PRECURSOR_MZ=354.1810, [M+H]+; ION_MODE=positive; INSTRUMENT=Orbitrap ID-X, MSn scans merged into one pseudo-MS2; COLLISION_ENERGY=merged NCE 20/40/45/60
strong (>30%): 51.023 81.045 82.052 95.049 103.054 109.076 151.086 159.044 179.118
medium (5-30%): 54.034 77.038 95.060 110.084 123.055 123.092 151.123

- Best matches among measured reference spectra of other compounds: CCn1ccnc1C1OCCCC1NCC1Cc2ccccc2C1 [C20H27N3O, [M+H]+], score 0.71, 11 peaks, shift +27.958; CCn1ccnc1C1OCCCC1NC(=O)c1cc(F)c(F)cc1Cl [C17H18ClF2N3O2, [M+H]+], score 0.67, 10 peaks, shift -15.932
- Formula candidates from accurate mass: C20H23N3O3 (-0.6 ppm), C17H27ClF3NO (+1.1 ppm), C15H24ClN7O (+1.8 ppm); 21 CHNOPSFCl formulas within 5 ppm
- Which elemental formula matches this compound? C20H23N3O3
- Class-specific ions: 77.038 = phenyl
- Report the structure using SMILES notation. CCn1ccnc1C1OCCCC1NC(=O)c1oc2ccccc2c1C
